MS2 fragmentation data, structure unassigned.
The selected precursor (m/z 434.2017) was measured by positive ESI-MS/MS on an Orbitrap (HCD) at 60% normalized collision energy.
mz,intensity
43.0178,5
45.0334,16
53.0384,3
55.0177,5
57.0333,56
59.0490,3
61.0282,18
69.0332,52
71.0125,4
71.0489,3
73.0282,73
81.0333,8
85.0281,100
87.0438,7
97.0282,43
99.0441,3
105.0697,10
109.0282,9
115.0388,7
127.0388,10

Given [M+NH4]+, one obtains M = 434.2017 - 18.0338 = 416.1679 Da.
The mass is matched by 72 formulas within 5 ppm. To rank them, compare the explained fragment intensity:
C13H21FN10O5 -0.4 ppm, 100%
C19H28O10 -0.9 ppm, 100%
C16H20N10O4 +2.3 ppm, 100%
Candidate C19H28O10 preferred (-0.9 ppm, RDBE 6); candidates such as C16H20N10O4 achieve the same coverage only with more heteroatom kinds.
How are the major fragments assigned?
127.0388 C6H7O3+, loss of C13H25NO7
105.0697 C8H9+, loss of C11H23NO10
97.0282 C5H5O2+, loss of C14H27NO8
85.0281 C4H5O2+, loss of C15H27NO8
73.0282 C3H5O2+, loss of C16H27NO8
69.0332 C4H5O+, loss of C15H27NO9
61.0282 C2H5O2+, loss of C17H27NO8
57.0333 C3H5O+, loss of C16H27NO9
45.0334 C2H5O+, loss of C17H27NO9
For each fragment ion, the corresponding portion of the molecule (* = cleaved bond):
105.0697 *CCc1ccccc1
In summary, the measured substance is OCC1OC(OCCc2ccccc2)C(OC2OCC(O)C(O)C2O)C(O)C1O, of composition C19H28O10.
